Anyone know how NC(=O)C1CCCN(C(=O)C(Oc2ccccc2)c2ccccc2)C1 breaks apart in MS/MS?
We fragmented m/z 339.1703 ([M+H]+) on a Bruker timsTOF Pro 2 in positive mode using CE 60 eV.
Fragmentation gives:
- {79.0544, 6}
- {82.0654, 11}
- {84.0814, 29}
- {91.0546, 100}
- {98.0613, 6}
- {100.0765, 5}
- {104.0510, 11}
- {106.0651, 20}
- {112.0766, 7}
- {115.0541, 9}
- {118.0643, 5}
- {144.0821, 6}
- {153.0697, 11}
- {154.0760, 7}
- {155.0847, 16}
- {165.0705, 31}
- {165.0776, 5}
- {172.1143, 27}
- {183.0798, 9}
- {217.1349, 48}
